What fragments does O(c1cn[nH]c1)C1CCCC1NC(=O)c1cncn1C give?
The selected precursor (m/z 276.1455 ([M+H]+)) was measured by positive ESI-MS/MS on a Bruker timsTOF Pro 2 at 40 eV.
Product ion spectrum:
>30%: 82.053 [C4H6N2+], 109.040 [C5H5N2O+], 109.076 [C6H9N2+], 126.067 [C5H8N3O+]
5-30%: 81.045 [C4H5N2+], 83.061 [C4H7N2+], 95.047, 96.068 [C5H8N2+], 122.085 [C7H10N2+], 124.051 [C5H6N3O+], 125.059, 137.108, 138.116, 192.113 [C10H14N3O+]
<5%: 85.039 [C3H5N2O+], 123.093 [C7H11N2+]
